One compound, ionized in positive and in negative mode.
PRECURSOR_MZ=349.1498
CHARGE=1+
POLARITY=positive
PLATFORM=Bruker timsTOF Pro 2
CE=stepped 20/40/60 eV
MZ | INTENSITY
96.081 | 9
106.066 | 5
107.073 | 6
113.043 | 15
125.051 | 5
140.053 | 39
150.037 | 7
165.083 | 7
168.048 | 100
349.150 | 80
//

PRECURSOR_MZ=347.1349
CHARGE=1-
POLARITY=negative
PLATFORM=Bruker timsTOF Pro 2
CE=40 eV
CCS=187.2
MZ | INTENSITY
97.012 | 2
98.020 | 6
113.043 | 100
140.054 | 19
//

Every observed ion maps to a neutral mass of 348.1425 from 349.1498 as [M+H]+, 348.1422 from 347.1349 as [M-H]-.
FORMULA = C17H21FN4OS
FRAGMENTS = from the [M-H]- precursor, 140.054 C7H10NS-
SMILES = CC(C)(C)c1ncsc1C(=O)NC1CCN(c2ncccc2F)C1
